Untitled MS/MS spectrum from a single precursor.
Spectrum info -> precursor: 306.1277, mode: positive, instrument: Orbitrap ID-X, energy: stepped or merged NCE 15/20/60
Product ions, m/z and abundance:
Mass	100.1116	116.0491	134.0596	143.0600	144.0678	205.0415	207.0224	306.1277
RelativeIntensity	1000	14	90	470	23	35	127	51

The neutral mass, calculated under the [M+H]+ assumption, is 306.1277 - 1.0073 = 305.1204 Da.
Tolerance 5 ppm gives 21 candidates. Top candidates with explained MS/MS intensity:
C7H21ClFN7OS +1.1 ppm, 69%
C13H13F2N7 +1.2 ppm, 93%
C12H20FN3O3S -1.7 ppm, 69%
C15H19N3O2S +2.1 ppm, 100%
The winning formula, C15H19N3O2S, shows a +2.1 ppm deviation and RDBE 8.
Main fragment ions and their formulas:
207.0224 C9H7N2O2S+, loss of C6H13N
143.0600 C9H7N2+, loss of C6H13NO2S
100.1116 C6H14N+, loss of C9H6N2O2S
Output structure CC1CCN(S(=O)(=O)Nc2cccc3cccnc23)CC1, formula C15H19N3O2S.
